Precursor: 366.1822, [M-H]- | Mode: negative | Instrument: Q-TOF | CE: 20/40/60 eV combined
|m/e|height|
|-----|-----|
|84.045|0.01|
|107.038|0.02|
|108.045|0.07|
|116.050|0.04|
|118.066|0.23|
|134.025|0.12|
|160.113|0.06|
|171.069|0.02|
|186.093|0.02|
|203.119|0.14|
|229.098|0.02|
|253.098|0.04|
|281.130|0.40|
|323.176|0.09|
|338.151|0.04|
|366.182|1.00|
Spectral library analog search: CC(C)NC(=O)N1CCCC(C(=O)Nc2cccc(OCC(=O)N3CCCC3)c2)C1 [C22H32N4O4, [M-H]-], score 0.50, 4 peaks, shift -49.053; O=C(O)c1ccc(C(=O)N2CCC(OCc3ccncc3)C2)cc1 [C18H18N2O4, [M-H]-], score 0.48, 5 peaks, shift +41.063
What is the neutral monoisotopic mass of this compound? 367.1896
Candidate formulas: C21H25N3O3 (-0.3 ppm), C18H32ClF2NS (-4.7 ppm), C11H26ClF4N7 (+5.6 ppm), C14H30N3O6P (+6.1 ppm); 48 CHNOPSFCl formulas within 10 ppm
Proposed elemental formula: C21H25N3O3
What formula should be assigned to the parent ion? C21H24N3O3-
Assign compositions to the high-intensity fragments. 323.176 C20H23N2O2-; 281.130 C17H17N2O2-; 253.098 C15H13N2O2-; 203.119 C12H15N2O-; 160.113 C11H14N-; 134.025 C7H4NO2-; 118.066 C8H8N-; 108.045 C6H6NO-
Groups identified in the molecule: amide; tertiary amine; benzene ring
Structure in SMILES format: CCOc1ccccc1NC(=O)C(c1ccccc1)N1CC(C)(C(N)=O)C1
